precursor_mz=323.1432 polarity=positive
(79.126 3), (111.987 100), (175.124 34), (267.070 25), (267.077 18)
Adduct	[M+H]+
Formula	C16H22N2O3S
Groups	ester; amide; pyrrolidine; thiazole
Smiles	CC(C)(C)OC(=O)C12CCCC1CN(C(=O)c1cscn1)C2
Instrument	Bruker timsTOF Pro 2
Collision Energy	stepped 20/40/60 eV
Ccs	265.1
